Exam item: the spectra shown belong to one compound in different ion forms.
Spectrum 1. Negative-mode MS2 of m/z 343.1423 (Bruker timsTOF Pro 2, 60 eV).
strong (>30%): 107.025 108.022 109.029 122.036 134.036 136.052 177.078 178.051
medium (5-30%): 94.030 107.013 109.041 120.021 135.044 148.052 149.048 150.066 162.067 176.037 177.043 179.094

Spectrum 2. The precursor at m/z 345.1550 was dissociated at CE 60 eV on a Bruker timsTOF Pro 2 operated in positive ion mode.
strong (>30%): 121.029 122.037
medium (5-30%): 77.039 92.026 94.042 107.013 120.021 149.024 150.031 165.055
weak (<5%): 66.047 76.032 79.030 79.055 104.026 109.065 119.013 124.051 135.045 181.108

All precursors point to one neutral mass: 344.1496 from 343.1423 as [M-H]-, 344.1477 from 345.1550 as [M+H]+.
Question: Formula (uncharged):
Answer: C17H20N4O4
Question: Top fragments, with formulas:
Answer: from the [M-H]- precursor, 134.036 C6H4N3O-, 122.036 C5H4N3O-, 109.041 C5H5N2O-, 108.022 C4H2N3O-, 107.025 C5H3N2O-
Question: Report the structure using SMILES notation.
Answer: COc1cccc(C(=O)N2CCN(c3cc(O)ncn3)CC2)c1OC
